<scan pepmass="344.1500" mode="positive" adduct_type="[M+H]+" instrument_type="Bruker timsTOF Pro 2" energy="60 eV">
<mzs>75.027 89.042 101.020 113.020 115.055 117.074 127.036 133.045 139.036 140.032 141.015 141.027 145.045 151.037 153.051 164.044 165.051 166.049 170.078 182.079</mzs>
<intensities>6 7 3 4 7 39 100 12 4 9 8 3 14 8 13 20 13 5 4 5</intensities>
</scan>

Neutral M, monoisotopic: 343.1418
Which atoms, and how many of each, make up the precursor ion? C17H24F2NO2S+
Top-ranked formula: C17H23F2NO2S
Q: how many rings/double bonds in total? 6
Which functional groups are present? amide, thioether, benzene ring, aryl fluoride
Structure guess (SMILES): CCSC(C(=O)NC1CCOC1c1ccc(F)c(F)c1)C(C)C
What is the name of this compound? rac-N-[(2R,3S)-2-(3,4-difluorophenyl)oxolan-3-yl]-2-(ethylsulfanyl)-3-methylbutanamide
